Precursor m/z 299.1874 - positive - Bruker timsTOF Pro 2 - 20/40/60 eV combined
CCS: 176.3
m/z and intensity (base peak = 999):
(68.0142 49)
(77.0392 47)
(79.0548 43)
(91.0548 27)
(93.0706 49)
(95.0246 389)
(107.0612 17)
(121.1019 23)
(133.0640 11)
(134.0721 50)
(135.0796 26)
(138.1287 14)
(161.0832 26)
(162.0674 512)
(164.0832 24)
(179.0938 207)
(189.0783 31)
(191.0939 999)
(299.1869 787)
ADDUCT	[M+H]+
CANDIDATE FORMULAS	C9H24ClFN8 (+1.6 ppm), C17H22N4O (+2.6 ppm), C11H24F2N4O3 (-5.1 ppm), C12H22F4N4 (+6.9 ppm), C11H27ClN4O3 (+9.9 ppm); 17 CHNOPSFCl formulas within 10 ppm
FORMULA	C17H22N4O
RDBE	9
GROUPS	amide, pyrimidine
SMILES	Nc1nc(C2CC2)ncc1C(=O)N1CC2(CCC2)C1C1CC1
